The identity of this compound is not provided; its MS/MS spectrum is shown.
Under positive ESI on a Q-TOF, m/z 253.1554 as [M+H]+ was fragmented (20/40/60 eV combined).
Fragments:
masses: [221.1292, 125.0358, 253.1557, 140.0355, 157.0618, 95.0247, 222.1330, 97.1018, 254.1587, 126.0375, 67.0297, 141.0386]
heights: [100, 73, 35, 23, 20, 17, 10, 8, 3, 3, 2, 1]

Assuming [M+H]+, subtracting the adduct gives 253.1554 - 1.0073 = 252.1481 Da for the neutral.
Formula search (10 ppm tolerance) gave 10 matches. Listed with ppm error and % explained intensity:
C10H21FN2O4 -1.6 ppm, 93%
C13H20N2O3 +2.9 ppm, 93%
C11H25O4P -3.7 ppm, 84%
C12H25ClO3 -4.4 ppm, 73%
C8H21ClN6O +6.3 ppm, 81%
Tie-break: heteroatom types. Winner C13H20N2O3 (+2.9 ppm, RDBE 5); runner-up C10H21FN2O4 needs more element kinds.
Assigned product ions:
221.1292 C12H17N2O2+, loss of methanol (CH4O)
157.0618 C6H9N2O3+, loss of C7H12
140.0355 C6H6NO3+, loss of C7H15N
125.0358 C5H5N2O2+, loss of C8H16O
97.1018 C7H13+, loss of C6H8N2O3
95.0247 C4H3N2O+, loss of C9H18O2
The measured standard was 3-(methoxymethyl)-N-[(1r,4r)-4-methylcyclohexyl]-1,2-oxazole-4-carboxamide (C13H20N2O3), SMILES COCc1nocc1C(=O)NC1CCC(C)CC1.
